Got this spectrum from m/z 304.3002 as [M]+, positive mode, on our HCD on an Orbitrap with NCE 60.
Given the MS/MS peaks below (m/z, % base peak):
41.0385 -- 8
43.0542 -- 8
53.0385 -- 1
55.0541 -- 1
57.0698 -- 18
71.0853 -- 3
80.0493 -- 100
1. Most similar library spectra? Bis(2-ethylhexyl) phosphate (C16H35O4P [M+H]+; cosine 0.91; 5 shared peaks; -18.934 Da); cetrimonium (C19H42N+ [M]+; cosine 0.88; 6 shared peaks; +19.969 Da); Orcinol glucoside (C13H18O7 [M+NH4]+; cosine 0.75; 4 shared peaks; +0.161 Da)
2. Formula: C21H38N+
3. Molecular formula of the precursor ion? C21H38N+
4. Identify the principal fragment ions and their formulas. 80.0493 C5H6N+, 57.0698 C4H9+, 43.0542 C3H7+, 41.0385 C3H5+
5. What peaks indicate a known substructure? 57.0698 = butyl cation
6. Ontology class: Organoheterocyclic compounds > Pyridines and derivatives > Pyridinium derivatives
7. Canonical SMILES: C(CCCCCCCCCCC)CCCC[n+]1ccccc1
8. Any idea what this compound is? Cetylpyridinium
